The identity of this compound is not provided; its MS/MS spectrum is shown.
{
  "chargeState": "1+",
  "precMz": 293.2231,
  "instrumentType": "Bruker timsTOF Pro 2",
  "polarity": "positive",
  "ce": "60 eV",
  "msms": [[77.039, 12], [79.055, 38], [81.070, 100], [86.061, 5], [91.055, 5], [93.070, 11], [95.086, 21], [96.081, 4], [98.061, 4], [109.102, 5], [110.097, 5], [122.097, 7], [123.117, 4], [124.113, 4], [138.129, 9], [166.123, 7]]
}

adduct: [M+H]+
formula: C17H28N2O2
smiles: O=C(NC1CC12CCOCC2)N1CCC2(CCCCC2)C1
